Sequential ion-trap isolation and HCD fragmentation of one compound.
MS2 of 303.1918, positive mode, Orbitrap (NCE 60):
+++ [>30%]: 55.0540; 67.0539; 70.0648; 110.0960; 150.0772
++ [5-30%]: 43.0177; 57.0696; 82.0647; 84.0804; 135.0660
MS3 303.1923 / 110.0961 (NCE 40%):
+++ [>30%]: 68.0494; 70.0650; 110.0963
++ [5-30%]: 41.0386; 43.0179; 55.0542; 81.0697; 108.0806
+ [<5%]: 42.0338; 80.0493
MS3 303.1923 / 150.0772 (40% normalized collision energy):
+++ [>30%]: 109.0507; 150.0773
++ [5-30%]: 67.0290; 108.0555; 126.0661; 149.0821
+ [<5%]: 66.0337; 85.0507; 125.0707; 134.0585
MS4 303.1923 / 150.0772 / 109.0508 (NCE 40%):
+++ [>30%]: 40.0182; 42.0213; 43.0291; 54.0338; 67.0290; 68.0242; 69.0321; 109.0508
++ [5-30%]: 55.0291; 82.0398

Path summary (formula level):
C15H23N6O+, minus C8H11N5O gives C7H12N+
C15H23N6O+, minus C9H15NO gives C6H8N5+, minus C2H3N gives C4H5N4+
ADDUCT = [M+H]+
FORMULA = C15H22N6O
SMILES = Cc1cc(NC2CCN(C3CCOCC3)C2)n2ncnc2n1
NAME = N-{5-methyl-[1,2,4]triazolo[1,5-a]pyrimidin-7-yl}-1-(oxan-4-yl)pyrrolidin-3-amine
